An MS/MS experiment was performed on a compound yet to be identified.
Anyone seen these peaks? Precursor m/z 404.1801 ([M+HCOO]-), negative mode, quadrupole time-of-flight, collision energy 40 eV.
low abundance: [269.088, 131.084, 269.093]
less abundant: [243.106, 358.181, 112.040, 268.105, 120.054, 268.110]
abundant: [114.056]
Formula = C17H24F3N3O2
Groups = alcohol; tertiary amine; urea; benzene ring; pyrrolidine; trifluoromethyl
Smiles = CCC(CO)NC(=O)NC1CCN(Cc2ccc(C(F)(F)F)cc2)C1
